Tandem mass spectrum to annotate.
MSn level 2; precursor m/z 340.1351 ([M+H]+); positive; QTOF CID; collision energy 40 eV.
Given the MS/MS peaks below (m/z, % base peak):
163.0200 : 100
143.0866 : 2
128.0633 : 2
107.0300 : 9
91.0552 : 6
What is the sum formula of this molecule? C20H18FNO3. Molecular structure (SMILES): O=C(c1cc2cc(F)ccc2o1)N1CC(O)C(Cc2ccccc2)C1. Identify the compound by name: rac-(3R,4S)-4-benzyl-1-(5-fluoro-1-benzofuran-2-carbonyl)pyrrolidin-3-ol.
